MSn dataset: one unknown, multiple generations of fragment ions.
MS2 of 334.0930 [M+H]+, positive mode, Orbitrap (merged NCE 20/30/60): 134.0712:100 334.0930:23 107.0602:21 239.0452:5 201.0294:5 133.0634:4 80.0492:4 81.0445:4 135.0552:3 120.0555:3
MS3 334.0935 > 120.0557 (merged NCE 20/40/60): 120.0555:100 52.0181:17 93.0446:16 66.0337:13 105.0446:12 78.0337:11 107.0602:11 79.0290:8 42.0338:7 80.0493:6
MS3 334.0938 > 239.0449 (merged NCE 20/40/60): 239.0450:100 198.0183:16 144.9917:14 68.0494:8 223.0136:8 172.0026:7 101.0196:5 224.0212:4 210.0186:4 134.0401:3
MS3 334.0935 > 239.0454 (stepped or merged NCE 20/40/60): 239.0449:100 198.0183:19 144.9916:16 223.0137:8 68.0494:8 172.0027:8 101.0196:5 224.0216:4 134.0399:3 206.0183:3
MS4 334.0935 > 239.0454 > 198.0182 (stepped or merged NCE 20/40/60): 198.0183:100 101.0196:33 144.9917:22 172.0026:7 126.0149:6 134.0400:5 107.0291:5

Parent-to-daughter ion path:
C15H14F2N5S+ -(C9H8F2N2S)-> C6H6N3+
C15H14F2N5S+ -(C4H5N3)-> C11H9F2N2S+ -(C2H3N)-> C9H6F2NS+
Formula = C15H13F2N5S
Smiles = CN(c1nc2c(F)cc(F)cc2s1)C1CN(c2cnccn2)C1
